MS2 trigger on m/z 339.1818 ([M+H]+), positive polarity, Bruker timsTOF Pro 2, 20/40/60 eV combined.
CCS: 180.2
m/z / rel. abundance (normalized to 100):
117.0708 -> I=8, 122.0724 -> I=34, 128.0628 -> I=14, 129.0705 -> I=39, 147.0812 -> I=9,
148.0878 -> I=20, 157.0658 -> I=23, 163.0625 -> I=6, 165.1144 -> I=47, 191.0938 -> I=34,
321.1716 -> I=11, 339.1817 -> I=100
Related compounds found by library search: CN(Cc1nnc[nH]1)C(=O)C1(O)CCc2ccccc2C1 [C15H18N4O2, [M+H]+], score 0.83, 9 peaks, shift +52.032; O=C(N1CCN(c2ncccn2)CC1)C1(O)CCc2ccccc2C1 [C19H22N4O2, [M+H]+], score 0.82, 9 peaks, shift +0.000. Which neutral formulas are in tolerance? C10H24FN8O2P (+0.4 ppm), C19H22N4O2 (+0.7 ppm), C19H30OS2 (+2.1 ppm); 38 CHNOPSFCl formulas within 10 ppm. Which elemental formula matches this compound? C19H22N4O2. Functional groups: amide; alcohol; benzene ring; piperazine. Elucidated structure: C1Cc2ccccc2CC1(O)C(=O)N1CCN(c2cccnn2)CC1.
